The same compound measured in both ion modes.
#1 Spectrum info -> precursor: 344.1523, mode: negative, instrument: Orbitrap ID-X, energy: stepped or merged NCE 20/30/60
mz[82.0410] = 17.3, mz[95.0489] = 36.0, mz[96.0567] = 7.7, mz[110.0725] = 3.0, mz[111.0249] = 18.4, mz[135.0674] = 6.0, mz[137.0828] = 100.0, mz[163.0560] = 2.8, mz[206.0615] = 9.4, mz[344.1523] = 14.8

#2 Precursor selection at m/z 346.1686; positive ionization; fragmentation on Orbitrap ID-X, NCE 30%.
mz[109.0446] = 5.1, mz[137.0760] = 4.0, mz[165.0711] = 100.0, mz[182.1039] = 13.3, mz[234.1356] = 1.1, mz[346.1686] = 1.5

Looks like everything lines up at 345.1596 from 344.1523 as [M-H]-, 345.1613 from 346.1686 as [M+H]+ neutral.
FORMULA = C17H20FN5O2
FRAGMENTS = from the [M+H]+ precursor, 182.1039 C7H12N5O+, 165.0711 C10H10FO+, 137.0760 C9H10F+, 109.0446 C7H6F+
SMILES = Cc1nc2n(n1)CCN(C(=O)NC1CCCOc3cc(F)ccc31)C2
